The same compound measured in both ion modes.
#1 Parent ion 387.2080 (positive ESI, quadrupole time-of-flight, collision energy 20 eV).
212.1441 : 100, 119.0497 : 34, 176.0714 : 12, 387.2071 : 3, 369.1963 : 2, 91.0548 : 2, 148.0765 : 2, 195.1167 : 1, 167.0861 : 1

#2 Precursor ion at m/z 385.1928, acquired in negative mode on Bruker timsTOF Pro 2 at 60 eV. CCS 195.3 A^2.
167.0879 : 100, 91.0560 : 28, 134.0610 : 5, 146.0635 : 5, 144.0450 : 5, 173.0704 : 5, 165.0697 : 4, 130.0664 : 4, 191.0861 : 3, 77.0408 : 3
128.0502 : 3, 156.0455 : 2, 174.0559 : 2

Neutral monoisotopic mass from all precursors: 386.2007 from 387.2080 as [M+H]+; 386.2001 from 385.1928 as [M-H]-.
{"formula": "C25H26N2O2", "fragments": "from the [M+H]+ precursor, 212.1441 C15H18N+; 176.0714 C10H10NO2+; 119.0497 C8H7O+", "smiles": "C(CNC(=O)CNC(=O)c1ccccc1C)C(c1ccccc1)c1ccccc1", "name": "N-(3,3-diphenylpropyl)-2-[(2-methylphenyl)formamido]acetamide"}
